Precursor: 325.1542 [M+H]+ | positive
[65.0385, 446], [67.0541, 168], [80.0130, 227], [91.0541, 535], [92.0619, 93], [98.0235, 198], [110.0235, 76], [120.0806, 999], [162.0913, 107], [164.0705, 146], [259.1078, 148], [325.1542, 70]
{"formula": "C19H20N2O3", "smiles": "CC(=O)N(CN1C(=O)C2C3C=CC(C3)C2C1=O)c1ccc(C)cc1", "instrument": "Orbitrap ID-X, MSn scans merged into one pseudo-MS2", "collision_energy": "stepped or merged NCE 20/30/40/60"}
